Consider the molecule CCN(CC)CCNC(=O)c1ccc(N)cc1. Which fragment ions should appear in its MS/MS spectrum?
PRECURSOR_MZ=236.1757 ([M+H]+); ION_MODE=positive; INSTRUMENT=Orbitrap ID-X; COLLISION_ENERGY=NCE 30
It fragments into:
163.0866: 100.0 = C9H11N2O+ | 120.0444: 23.8 = C7H6NO+
